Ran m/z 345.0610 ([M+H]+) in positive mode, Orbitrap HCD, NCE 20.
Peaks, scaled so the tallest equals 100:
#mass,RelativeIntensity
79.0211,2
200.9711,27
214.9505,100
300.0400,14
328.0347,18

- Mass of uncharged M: 344.0536
- Assigned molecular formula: C14H18BrFN2O2
- Which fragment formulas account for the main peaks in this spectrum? 328.0347 C14H16BrFNO2+; 300.0400 C13H16BrFNO+; 214.9505 C8H5BrFO+
- Annotation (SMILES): Cc1c(Br)cc(F)cc1C(=O)N(CC(N)=O)CC(C)C
